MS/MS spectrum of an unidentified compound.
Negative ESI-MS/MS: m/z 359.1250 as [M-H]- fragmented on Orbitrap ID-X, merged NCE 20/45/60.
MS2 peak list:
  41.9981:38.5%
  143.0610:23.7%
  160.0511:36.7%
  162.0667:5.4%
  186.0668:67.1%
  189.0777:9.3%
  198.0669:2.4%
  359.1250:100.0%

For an [M-H]- ion, the uncharged species has mass 359.1250 + 1.0073 = 360.1323 Da.
Even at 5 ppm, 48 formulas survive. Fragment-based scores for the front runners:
C14H16F4N6O +0.3 ppm, 100%
C11H20N8O4S -1.5 ppm, 100%
C19H16N6O2 -3.3 ppm, 100%
Coverage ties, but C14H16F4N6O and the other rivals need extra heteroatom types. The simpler C19H16N6O2 is right (-3.3 ppm; RDBE 15).
Can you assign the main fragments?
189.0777 C9H9N4O-, loss of C10H6N2O
186.0668 C10H8N3O-, loss of C9H7N3O
162.0667 C8H8N3O-, loss of C11H7N3O
160.0511 C8H6N3O-, loss of C11H9N3O
143.0610 C9H7N2-, loss of C10H8N4O2
41.9981 CNO-, loss of C18H15N5O; cyanate
These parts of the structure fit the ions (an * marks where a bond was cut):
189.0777 *N1CCc2nc3cc[nH]n3c(=O)c2C1
186.0668 *N(*)C(=O)c1cc(-c2ccccc2)n[nH]1
143.0610 *c1cc(-c2ccccc2)n[nH]1
Matched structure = 7-[(3-phenyl-1H-pyrazol-5-yl)carbonyl]-5,6,7,8-tetrahydropyrazolo[1,5-a]pyrido[4,3-d]pyrimidin-9(1H)-one, C19H16N6O2, O=C(c1cc(-c2ccccc2)n[nH]1)N1CCc2nc3cc[nH]n3c(=O)c2C1
